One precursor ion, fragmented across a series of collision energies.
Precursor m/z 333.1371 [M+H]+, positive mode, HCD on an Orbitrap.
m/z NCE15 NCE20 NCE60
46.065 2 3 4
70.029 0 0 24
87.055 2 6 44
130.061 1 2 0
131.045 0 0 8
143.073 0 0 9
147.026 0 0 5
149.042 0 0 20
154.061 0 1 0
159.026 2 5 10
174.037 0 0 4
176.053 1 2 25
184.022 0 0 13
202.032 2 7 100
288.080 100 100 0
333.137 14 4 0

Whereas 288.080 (C14H14N3O2S+) is the most intense fragment under gentle conditions, 202.032 (C11H8NOS+) prevails under harsh ones.
FRAGMENTS: 288.080 C14H14N3O2S+; 202.032 C11H8NOS+; 184.022 C11H6NS+; 176.053 C10H10NS+; 159.026 C10H7S+; 149.042 C9H9S+; 87.055 C3H7N2O+; 70.029 C3H4NO+
FORMULA: C16H20N4O2S
SMILES: CN(C)C(CNC(=O)N1CCNC1=O)c1csc2ccccc12
